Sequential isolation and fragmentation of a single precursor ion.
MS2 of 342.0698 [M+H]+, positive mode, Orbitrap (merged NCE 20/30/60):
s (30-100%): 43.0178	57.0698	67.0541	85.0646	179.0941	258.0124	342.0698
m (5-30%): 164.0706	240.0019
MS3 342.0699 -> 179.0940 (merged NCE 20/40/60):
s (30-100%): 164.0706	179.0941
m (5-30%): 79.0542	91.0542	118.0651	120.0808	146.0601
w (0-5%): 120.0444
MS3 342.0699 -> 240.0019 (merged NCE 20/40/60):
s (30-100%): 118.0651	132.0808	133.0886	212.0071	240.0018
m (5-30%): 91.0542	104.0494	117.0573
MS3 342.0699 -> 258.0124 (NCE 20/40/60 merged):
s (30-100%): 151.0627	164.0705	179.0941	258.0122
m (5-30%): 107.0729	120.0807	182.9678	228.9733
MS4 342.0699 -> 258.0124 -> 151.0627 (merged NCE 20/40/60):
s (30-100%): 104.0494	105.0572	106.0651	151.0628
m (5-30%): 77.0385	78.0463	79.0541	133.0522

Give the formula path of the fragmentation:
C15H21BrNO3+ -(C5H8BrO)-> C10H13NO2+
C15H21BrNO3+ -(C5H10O2)-> C10H11BrNO+
C15H21BrNO3+ -(C5H8O)-> C10H13BrNO2+
FORMULA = C15H20BrNO3
SMILES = CCN(c1cc(Br)cc(C(=O)O)c1C)C1CCOCC1
